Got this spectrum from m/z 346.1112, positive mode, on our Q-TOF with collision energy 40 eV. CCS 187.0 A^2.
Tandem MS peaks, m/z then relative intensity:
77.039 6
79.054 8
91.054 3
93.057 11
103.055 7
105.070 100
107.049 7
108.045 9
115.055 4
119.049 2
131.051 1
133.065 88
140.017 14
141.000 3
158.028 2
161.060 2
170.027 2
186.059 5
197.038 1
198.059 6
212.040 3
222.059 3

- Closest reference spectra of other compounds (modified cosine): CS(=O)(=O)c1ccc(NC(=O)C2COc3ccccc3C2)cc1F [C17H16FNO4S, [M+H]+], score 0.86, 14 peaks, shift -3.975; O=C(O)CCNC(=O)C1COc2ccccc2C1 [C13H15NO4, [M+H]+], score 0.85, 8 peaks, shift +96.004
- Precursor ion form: [M+H]+
- What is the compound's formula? C18H19NO4S
- Fragment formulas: 140.017 C6H6NOS+; 133.065 C9H9O+; 105.070 C8H9+
- Informative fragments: 91.054 = benzyl/tropylium; 77.039 = phenyl
- Suggested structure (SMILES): CCS(=O)(=O)c1ccc(NC(=O)C2COc3ccccc3C2)cc1
